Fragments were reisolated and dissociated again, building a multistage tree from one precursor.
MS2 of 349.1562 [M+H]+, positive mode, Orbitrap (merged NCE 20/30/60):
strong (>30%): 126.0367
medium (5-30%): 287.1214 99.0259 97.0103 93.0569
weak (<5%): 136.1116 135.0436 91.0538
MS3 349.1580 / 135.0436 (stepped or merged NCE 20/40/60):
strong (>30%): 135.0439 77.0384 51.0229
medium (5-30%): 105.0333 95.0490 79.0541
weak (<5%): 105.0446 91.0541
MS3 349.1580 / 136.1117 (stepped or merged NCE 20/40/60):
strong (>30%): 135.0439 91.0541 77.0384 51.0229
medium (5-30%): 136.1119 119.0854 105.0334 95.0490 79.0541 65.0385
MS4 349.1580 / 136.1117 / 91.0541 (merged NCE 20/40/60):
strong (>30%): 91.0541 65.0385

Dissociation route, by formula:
C18H25N2O3S+, minus C9H11NO3S gives C9H14N+, minus C2H7N gives C7H7+
Question: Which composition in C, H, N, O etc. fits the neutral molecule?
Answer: C18H24N2O3S
Question: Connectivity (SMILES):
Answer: O=C(NCCCc1ccccc1)NCC(OCCO)c1cccs1
